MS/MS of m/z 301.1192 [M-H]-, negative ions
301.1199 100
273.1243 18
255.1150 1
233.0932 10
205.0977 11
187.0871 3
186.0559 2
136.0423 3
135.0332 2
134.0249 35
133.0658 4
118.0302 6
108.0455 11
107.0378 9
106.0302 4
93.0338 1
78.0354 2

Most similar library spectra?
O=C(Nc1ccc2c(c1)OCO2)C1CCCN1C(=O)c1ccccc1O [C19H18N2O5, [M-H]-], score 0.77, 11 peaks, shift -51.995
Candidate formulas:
C16H18N2O4 (-0.6 ppm), C9H15FN8O3 (+4.5 ppm), C19H17F3 (-5.8 ppm); 41 CHNOPSFCl formulas within 10 ppm
Q: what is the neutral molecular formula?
C16H18N2O4
Formula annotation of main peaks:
273.1243 C15H17N2O3-, 233.0932 C12H13N2O3-, 205.0977 C11H13N2O2-, 134.0249 C7H4NO2-, 108.0455 C6H6NO-
Output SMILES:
O=C(Nc1ccc2c(c1)OCO2)C1CCCN1C(=O)C1CC1
Instrument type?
Bruker timsTOF Pro 2
Which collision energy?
stepped 20/40/60 eV
CCS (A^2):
175.1
